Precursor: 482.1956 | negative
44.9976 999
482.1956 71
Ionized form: [M+HCOO]-
What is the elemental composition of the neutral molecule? C22H24FN7O2
Suggested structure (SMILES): CN1CC(C(=O)N2CCCN(c3ccc4nnc(-c5cccc(F)c5)n4n3)CC2)CC1=O
Which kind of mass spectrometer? Orbitrap ID-X
CE: 15% (normalized)
